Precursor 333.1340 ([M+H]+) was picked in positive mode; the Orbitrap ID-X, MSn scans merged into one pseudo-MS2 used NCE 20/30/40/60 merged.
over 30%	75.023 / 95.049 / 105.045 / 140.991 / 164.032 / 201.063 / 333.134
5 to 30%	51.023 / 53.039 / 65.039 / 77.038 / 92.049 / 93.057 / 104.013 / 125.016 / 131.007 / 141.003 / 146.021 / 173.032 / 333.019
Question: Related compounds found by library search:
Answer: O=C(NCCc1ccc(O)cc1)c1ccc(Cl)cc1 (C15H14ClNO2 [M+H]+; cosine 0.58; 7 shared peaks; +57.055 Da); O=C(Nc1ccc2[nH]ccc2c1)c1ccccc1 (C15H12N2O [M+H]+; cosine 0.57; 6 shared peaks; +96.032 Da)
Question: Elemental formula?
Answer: C19H16N4O2
Question: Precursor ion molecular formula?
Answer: C19H17N4O2+
Question: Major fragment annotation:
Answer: 93.057 C6H7N+; 77.038 C6H5+; 75.023 C6H3+
Question: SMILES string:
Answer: CC(=O)c1nnc(-c2oc3ccccc3c2C)n1Nc1ccccc1
Question: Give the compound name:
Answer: (Chimeric precursor selection)
